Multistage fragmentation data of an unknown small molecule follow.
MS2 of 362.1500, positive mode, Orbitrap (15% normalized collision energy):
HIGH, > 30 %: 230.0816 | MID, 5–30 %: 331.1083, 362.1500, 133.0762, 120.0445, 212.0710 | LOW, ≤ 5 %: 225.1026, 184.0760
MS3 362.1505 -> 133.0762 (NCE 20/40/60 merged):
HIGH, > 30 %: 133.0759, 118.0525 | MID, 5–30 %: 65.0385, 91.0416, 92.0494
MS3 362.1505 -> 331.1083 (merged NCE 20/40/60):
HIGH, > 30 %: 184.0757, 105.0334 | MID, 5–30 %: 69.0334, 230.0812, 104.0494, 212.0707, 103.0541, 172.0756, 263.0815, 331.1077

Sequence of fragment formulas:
C21H20N3O3+ -(C13H11NO3)-> C8H9N2+
C21H20N3O3+ -(CH5N)-> C20H15N2O3+
Precursor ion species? [M+H]+. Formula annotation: C21H19N3O3. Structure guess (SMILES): CNC(=O)c1cccc(NC(=O)c2nc(-c3ccccc3)oc2C2CC2)c1.
